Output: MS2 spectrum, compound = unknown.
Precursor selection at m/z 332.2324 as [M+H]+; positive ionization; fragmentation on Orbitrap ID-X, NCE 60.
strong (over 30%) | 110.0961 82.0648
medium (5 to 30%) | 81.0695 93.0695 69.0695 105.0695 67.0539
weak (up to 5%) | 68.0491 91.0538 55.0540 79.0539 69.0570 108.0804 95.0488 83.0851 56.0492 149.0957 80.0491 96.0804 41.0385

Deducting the [M+H]+ adduct from the precursor gives 332.2324 - 1.0073 = 331.2251 Da.
formula_candidates=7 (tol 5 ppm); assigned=C19H29N3O2; error=-2.6 ppm; rdbe=7
Fragment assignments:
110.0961 C7H12N+, loss of C12H18N2O2
105.0695 C8H9+, loss of C11H21N3O2
93.0695 C7H9+, loss of C12H21N3O2
82.0648 C5H8N+, loss of C14H22N2O2
81.0695 C6H9+, loss of C13H21N3O2
69.0695 C5H9+, loss of C14H21N3O2
67.0539 C5H7+, loss of C14H23N3O2
Structural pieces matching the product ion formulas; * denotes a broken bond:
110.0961 *C1CCNC12CCC2
105.0695 *Cc1ccc(C*)cc1
82.0648 *CNC1(*)CCC1
Annotation: CCOCc1ccc(CNC(=O)CNC2CCNC23CCC3)cc1, C19H29N3O2
